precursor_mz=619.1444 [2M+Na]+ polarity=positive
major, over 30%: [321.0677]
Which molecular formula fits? C16H14N2O2S. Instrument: Bruker timsTOF Pro 2. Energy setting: 40 eV. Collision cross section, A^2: 225.9.
